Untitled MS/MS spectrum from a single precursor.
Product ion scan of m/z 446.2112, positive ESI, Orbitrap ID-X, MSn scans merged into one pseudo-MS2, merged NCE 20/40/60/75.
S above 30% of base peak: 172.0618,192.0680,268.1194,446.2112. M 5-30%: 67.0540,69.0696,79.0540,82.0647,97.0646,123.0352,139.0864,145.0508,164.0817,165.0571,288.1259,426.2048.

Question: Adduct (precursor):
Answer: [M+H]+
Question: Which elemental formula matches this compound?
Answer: C21H25F2N7O2
Question: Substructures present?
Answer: pyridine, morpholine, pyrrolidine
Question: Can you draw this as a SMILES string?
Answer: C12CCC(COC1)N2c1nc(-c2cnc(N)cc2C(F)F)nc(N2C3CCC2COC3)n1
